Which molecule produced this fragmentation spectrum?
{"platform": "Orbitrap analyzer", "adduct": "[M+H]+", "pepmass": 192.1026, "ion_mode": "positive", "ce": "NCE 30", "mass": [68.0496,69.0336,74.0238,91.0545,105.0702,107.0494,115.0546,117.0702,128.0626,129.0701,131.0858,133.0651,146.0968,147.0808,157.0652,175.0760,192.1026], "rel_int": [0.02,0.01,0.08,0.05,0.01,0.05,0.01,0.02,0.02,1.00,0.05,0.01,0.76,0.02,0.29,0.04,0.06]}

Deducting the [M+H]+ adduct from the precursor gives 192.1026 - 1.0073 = 191.0953 Da.
Filtering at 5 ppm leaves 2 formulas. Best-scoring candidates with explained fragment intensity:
C8H14FNO3 -2.3 ppm, 4%
C11H13NO2 +3.6 ppm, 88%
Second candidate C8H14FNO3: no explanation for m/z 129.0701. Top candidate C11H13NO2: C10H9+.
Taking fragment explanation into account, C11H13NO2 ranks highest (+3.6 ppm; RDBE 6).
Fragment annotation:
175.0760 C11H11O2+, loss of ammonia (H3N)
157.0652 C11H9O+, loss of H5NO
146.0968 C10H12N+, loss of formic acid (or H2O + CO) (CH2O2)
131.0858 C10H11+, loss of CH3NO2
129.0701 C10H9+, loss of CH5NO2
91.0545 C7H7+, loss of C4H7NO2; benzyl/tropylium
74.0238 C2H4NO2+, loss of C9H10
Annotated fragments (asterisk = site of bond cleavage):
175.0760 *C(CCC(*)c1ccccc1)C(=O)O
146.0968 *C1CCC(c2ccccc2)N1
91.0545 *C(*)c1ccccc1
74.0238 *NC(*)C(=O)O
All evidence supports C11H13NO2 with the connectivity O=C(O)C1CCC(c2ccccc2)N1.
Any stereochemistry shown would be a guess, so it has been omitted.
